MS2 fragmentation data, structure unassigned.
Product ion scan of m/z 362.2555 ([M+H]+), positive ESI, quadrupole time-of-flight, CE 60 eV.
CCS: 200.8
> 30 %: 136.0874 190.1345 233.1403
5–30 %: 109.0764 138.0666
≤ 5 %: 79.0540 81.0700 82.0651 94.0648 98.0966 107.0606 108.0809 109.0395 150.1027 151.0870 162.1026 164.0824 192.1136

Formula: C19H31N5O2
Smiles: COCC1CCN(C(=O)NC2CCN(c3cc(C)nc(C)n3)CC2)CC1
